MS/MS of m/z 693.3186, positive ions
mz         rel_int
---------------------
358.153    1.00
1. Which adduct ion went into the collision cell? [2M+Na]+
2. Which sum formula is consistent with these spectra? C20H21N3O2
3. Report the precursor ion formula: C40H42N6NaO4+
4. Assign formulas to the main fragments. 358.153 C20H21N3NaO2+
5. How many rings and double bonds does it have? 12
6. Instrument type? Bruker timsTOF Pro 2
7. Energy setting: stepped 20/40/60 eV
8. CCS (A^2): 253.7
